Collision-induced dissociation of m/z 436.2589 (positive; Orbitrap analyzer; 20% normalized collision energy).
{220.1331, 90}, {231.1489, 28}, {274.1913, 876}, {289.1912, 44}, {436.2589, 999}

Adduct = [M+H]+
Formula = C26H33N3O3
Fragments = 289.1912 C17H25N2O2+; 274.1913 C16H24N3O+; 220.1331 C13H18NO2+
Smiles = COc1ccccc1CCC(=O)N1CCCN(C2CCN(Cc3ccccc3)C2=O)CC1
Name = 1-BENZYL-3-{4-[3-(2-METHOXYPHENYL)PROPANOYL]-1,4-DIAZEPAN-1-YL}PYRROLIDIN-2-ONE
